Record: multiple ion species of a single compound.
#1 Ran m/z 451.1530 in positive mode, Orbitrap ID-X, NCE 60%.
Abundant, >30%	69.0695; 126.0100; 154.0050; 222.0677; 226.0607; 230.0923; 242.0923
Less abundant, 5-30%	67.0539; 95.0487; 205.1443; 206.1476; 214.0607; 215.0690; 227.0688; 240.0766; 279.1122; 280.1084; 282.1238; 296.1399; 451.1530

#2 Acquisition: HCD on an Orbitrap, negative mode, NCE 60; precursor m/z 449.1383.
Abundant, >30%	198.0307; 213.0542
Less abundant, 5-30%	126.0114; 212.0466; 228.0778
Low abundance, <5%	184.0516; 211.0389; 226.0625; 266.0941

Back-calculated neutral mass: 450.1457 from 451.1530 as [M+H]+, 450.1456 from 449.1383 as [M-H]-.
FORMULA	C24H23ClN4O3
FRAGMENTS	from the [M+H]+ precursor, 230.0923 C12H12N3O2+, 226.0607 C12H8N3O2+, 222.0677 C12H13ClNO+, 154.0050 C7H5ClNO+, 69.0695 C5H9+
NAME	N-(3-CHLOROPHENYL)-1-(3-CYANO-6,7-DIMETHOXYQUINOLIN-4-YL)PIPERIDINE-4-CARBOXAMIDE
SMILES	COc1cc2ncc(C#N)c(N3CCC(C(=O)Nc4cccc(Cl)c4)CC3)c2cc1OC
